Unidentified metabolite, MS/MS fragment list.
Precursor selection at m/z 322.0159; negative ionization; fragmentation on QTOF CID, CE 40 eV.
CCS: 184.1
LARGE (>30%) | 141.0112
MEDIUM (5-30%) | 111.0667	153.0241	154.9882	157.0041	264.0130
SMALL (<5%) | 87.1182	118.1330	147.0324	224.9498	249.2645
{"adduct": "[M-H]-", "formula": "C11H14ClNO6S", "smiles": "COc1cc(OC)c(S(=O)(=O)N(C)CC(=O)O)cc1Cl", "name": "2-(N-methyl-5-chloro-2,4-dimethoxybenzenesulfonamido)acetic acid"}
